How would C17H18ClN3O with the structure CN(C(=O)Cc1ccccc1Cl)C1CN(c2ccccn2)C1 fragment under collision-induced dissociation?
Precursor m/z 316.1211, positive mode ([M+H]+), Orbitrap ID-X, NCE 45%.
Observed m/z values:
MZ | norm. int. | assignment
---: | ---: | ---:
70.065 | 6 | C4H8N+
107.061 | 7 | C6H7N2+
125.015 | 13 | C7H6Cl+
133.076 | 100 | C8H9N2+
151.087 | 8 | 
164.119 | 8 | C9H14N3+
316.123 | 6 | 
